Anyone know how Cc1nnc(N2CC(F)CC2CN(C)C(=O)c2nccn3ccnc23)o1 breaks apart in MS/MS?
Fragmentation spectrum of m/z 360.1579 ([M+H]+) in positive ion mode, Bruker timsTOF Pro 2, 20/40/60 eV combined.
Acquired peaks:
0-5%: 156.0935 [C7H11FN3+] | 5-30%: 161.0460 [C7H5N4O+]	197.1202 [C9H14FN4+]	213.1141 [C9H14FN4O+]	120.0560 [C6H6N3+]	83.0246	177.0775 [C8H9N4O+]	159.0670 [C8H7N4+]	172.0874	184.0881 [C8H11FN3O+]	146.0356	132.0560 [C7H6N3+]	91.0296 | 30-100%: 360.1590 [C16H19FN7O2+]	202.0728	118.0405 [C6H4N3+]
Ion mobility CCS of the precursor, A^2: 178.3
